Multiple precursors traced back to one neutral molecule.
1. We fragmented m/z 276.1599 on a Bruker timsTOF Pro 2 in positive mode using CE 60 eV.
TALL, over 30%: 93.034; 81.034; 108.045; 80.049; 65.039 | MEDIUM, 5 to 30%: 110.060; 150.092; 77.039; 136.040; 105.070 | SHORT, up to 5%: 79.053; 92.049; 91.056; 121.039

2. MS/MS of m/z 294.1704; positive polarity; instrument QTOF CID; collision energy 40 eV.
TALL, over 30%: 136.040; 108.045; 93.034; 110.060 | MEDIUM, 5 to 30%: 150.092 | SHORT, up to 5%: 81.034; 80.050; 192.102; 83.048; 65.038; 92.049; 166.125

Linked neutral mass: 293.1632 from 276.1599 as [M+H-H2O]+; 293.1631 from 294.1704 as [M+H]+
Question: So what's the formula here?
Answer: C16H23NO4
Question: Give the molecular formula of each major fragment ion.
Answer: from the [M+H-H2O]+ precursor, 108.045 C6H6NO+; 93.034 C6H5O+; 81.034 C5H5O+; 80.049 C5H6N+; 65.039 C5H5+
Question: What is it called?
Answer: 3-{[3-(butan-2-yloxy)phenyl]carbamoyl}-2,2-dimethylpropanoic acid
Question: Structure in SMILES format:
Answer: CCC(C)Oc1cccc(NC(=O)CC(C)(C)C(=O)O)c1
